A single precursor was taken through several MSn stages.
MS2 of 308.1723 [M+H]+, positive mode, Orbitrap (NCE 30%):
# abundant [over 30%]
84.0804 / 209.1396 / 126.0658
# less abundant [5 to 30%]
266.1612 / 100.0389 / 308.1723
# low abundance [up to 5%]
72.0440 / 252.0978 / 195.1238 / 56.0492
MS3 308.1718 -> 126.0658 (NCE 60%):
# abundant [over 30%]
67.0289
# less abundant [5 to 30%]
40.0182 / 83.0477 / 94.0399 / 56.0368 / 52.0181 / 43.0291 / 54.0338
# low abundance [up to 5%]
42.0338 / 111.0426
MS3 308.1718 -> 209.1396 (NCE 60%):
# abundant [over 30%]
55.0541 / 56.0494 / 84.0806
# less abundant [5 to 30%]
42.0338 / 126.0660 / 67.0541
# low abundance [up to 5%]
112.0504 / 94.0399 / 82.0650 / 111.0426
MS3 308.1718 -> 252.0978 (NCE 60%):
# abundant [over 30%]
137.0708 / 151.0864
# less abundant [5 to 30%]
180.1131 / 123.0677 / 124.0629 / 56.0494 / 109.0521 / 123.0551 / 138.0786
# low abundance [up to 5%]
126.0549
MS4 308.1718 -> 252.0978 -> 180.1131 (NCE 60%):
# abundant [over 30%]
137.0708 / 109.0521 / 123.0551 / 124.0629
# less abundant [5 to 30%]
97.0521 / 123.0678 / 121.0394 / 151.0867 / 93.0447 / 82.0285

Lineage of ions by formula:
C14H22N5O3+ -(C9H14N2O2)-> C5H8N3O+
C14H22N5O3+ -(C4H5NO2)-> C10H17N4O+
{"formula": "C14H21N5O3", "smiles": "C1CN(C(=O)CNC(C)=O)CCC1Nc1nccnc1OC", "name": "N-(2-{4-[(3-METHOXYPYRAZIN-2-YL)AMINO]PIPERIDIN-1-YL}-2-OXOETHYL)ACETAMIDE"}
